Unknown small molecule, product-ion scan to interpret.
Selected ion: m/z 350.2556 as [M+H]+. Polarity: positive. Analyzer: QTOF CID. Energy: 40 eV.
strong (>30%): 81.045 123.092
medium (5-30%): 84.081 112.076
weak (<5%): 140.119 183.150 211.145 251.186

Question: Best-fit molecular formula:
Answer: C18H31N5O2
Question: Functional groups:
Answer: amide, urea, piperidine, pyrazole
Question: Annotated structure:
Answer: CC(C)CNC(=O)N1CCCC(C(=O)NCc2ccn(C(C)C)n2)C1
Question: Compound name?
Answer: N1-(2-methylpropyl)-N3-{[1-(propan-2-yl)-1H-pyrazol-3-yl]methyl}piperidine-1,3-dicarboxamide
